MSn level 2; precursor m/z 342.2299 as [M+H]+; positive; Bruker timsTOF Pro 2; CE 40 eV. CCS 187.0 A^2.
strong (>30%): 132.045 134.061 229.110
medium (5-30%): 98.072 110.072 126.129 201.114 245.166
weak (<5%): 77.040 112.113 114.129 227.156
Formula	C19H27N5O
Smiles	Cc1nnc(CNc2ccccc2C(=O)N2CC(C)CC(C)C2)n1C
Name	N-[(4,5-dimethyl-4H-1,2,4-triazol-3-yl)methyl]-2-(3,5-dimethylpiperidine-1-carbonyl)aniline
